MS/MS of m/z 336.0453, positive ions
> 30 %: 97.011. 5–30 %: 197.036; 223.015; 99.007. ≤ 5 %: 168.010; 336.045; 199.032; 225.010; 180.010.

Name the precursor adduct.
[M+H]+
Neutral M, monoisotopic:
335.0374
What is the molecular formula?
C12H12F3N3OS2
Write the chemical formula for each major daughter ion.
223.015 C7H6F3N2OS+, 197.036 C6H8F3N2S+, 168.010 C5H5F3NS+
Functional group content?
urea; thiophene; thiazole; trifluoromethyl
Structure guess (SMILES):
O=C(NCCc1nc(C(F)(F)F)cs1)NCc1cccs1
MS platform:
Bruker timsTOF Pro 2
CE:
20 eV
Collision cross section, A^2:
167.9
